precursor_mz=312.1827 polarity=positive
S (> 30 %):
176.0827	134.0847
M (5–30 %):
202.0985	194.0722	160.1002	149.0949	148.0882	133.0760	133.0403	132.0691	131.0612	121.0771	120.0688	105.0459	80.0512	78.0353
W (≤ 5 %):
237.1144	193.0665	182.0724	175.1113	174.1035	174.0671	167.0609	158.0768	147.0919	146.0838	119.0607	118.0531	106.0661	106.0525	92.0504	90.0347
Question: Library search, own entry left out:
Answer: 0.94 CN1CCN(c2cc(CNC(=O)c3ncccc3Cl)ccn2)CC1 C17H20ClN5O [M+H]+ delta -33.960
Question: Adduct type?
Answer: [M+H]+
Question: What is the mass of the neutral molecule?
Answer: 311.1746
Question: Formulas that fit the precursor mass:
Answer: C14H22FN5O2 (-1.1 ppm), C17H21N5O (+2.6 ppm), C13H29NO5S (-3.9 ppm), C16H25NO5 (+6.9 ppm); 20 CHNOPSFCl formulas within 10 ppm
Question: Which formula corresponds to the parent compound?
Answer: C17H21N5O
Question: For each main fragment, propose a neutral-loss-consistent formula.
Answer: 176.0827 C9H10N3O+; 148.0882 C8H10N3+; 134.0847 C8H10N2+
Question: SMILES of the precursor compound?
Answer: CN1CCN(c2cc(CNC(=O)c3ccccn3)ccn2)CC1
Question: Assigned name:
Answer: N-{[2-(4-methylpiperazin-1-yl)pyridin-4-yl]methyl}pyridine-2-carboxamide
Question: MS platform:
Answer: Bruker timsTOF Pro 2
Question: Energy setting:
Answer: 60 eV
Question: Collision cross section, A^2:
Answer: 179.8
